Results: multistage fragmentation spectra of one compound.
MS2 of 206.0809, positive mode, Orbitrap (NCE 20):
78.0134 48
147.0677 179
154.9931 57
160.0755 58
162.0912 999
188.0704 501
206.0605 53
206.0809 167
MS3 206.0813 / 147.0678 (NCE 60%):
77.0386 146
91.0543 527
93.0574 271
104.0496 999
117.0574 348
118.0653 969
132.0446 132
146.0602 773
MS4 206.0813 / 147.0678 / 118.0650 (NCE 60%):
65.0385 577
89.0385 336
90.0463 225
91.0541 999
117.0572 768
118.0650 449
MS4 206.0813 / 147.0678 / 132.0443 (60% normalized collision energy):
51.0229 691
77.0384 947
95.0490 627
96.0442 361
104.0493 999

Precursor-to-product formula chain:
C11H12NO3+, minus C2H3O2 gives C9H9NO+, minus CHO gives C8H8N+
C11H12NO3+, minus C2H3O2 gives C9H9NO+, minus CH3 gives C8H6NO+
So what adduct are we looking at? [M+H]+
Assigned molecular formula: C11H11NO3
Q: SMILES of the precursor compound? c1c(OC)ccc2[nH]c(C)c(C(=O)O)c12
